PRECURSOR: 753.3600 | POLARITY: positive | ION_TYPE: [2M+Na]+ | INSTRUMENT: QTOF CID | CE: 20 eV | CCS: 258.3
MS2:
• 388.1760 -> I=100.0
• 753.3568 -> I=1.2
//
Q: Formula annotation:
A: C20H23N5O2
